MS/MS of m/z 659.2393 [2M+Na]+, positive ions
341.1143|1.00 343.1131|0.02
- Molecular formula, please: C16H19ClN4O
- Instrument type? Bruker timsTOF Pro 2
- CE: 40 eV
- CCS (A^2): 251.9
